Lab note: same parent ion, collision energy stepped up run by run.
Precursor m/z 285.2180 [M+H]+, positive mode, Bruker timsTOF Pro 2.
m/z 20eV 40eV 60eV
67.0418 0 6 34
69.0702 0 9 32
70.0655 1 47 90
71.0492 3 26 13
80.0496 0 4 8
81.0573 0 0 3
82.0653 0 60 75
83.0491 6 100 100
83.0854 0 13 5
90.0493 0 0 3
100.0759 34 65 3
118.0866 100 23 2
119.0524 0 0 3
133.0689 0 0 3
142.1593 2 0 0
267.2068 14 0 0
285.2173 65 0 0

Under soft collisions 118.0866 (C5H12NO2+) leads; under hard collisions 83.0491 (C5H7O+) leads.
fragments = 267.2068 C15H27N2O2+; 118.0866 C5H12NO2+; 100.0759 C5H10NO+; 83.0854 C6H11+; 83.0491 C5H7O+; 82.0653 C5H8N+; 71.0492 C4H7O+; 70.0655 C4H8N+
formula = C15H28N2O3
smiles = CC1(CNC(=O)NCC2(O)CCOC2)CCCCCC1
